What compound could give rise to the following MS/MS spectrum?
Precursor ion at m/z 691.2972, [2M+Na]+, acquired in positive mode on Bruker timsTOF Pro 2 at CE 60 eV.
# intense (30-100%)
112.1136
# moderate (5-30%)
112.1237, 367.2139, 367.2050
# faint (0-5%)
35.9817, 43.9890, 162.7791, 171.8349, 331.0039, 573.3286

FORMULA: C17H22N2O5
SMILES: COC(=O)Nc1ccc(NC(=O)CC2(C(=O)O)CCCCC2)cc1
